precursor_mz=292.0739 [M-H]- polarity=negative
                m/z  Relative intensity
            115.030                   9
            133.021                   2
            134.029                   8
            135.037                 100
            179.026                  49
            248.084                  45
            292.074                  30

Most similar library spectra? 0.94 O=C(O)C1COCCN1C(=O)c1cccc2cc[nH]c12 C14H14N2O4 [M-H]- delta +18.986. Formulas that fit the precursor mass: C13H12FN3O4 (0.0 ppm), C10H13F2N3O5 (-3.9 ppm), C9H8FN9O2 (+9.1 ppm); 43 CHNOPSFCl formulas within 10 ppm. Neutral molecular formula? C13H12FN3O4. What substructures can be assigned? carboxylic acid, amide, benzene ring, morpholine, imidazole, aryl fluoride. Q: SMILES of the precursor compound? C1COCC(C(=O)O)N1C(=O)c1cc(F)cc2[nH]cnc12. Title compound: 4-(6-fluoro-1H-1,3-benzodiazole-4-carbonyl)morpholine-3-carboxylic acid. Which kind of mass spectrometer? Bruker timsTOF Pro 2. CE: 20/40/60 eV combined. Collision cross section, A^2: 159.9.
